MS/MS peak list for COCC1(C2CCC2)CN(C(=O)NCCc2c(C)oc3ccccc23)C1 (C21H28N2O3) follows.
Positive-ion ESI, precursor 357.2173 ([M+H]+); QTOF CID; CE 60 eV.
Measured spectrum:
77.0395,49 C6H5+
79.0550,64 C6H7+
91.0553,100 C7H7+
93.0703,11 C7H9+
95.0862,13 C7H11+
103.0553,9 C8H7+
105.0705,17 C8H9+
115.0547,24 C9H7+
116.0623,24 C9H8+
117.0704,8 C9H9+
129.0703,14 C10H9+
131.0498,26 C9H7O+
131.0867,44 C10H11+
141.0705,21 C11H9+
144.0580,35 C10H8O+
159.0816,26 C11H11O+
Ion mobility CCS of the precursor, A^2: 185.3
